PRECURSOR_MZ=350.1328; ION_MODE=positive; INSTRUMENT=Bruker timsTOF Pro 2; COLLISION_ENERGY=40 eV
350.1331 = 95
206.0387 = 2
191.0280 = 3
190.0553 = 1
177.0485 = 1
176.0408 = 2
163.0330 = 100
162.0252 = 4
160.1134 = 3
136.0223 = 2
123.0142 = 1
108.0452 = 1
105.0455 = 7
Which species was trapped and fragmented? [M+H]+
Mass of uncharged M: 349.1249
Which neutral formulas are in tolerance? C14H18F3N3O4 (+1.7 ppm), C20H19N3OS (+1.8 ppm), C9H19ClF3N7O2 (+4.1 ppm), C13H16FN9S (+6.3 ppm); 75 CHNOPSFCl formulas within 10 ppm
Anyone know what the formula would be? C20H19N3OS
Main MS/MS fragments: 191.0280 C9H7N2OS+; 163.0330 C8H7N2S+; 162.0252 C8H6N2S+; 160.1134 C11H14N+
Inferred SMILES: O=C(c1cnc(-c2ccncc2)s1)N1CCC(c2ccccc2)CC1
Compound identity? 4-[5-(4-phenylpiperidine-1-carbonyl)-1,3-thiazol-2-yl]pyridine
